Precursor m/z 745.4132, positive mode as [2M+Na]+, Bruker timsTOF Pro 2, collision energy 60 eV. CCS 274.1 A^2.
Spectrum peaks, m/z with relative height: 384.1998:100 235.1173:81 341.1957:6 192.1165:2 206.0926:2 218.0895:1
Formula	C18H27N5O3
Smiles	NC(=O)NC1(C(=O)N(C)C2CN(C(=O)c3cc(CC(C)C)c[nH]3)C2)CC1
